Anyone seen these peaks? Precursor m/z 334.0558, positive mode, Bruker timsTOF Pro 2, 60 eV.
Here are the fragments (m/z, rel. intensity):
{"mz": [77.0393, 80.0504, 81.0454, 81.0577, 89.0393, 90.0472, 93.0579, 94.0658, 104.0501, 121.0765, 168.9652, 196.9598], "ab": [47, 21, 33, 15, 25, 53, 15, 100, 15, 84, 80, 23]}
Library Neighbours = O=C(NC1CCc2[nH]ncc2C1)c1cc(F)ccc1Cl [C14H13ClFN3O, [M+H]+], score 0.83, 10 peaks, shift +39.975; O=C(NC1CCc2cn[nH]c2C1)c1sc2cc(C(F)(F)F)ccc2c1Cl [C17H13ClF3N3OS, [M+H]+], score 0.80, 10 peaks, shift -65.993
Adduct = [M+H]+
Neutral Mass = 333.0477
Formula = C15H16BrN3O
Smiles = Cc1ccc(C(=O)NC2CCc3[nH]ncc3C2)cc1Br
Name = 3-bromo-4-methyl-N-(4,5,6,7-tetrahydro-1H-indazol-5-yl)benzamide
